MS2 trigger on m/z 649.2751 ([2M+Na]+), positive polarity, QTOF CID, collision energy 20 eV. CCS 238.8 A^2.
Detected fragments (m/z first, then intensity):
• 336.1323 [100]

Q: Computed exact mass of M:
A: 313.1426
Q: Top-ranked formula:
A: C17H19N3O3
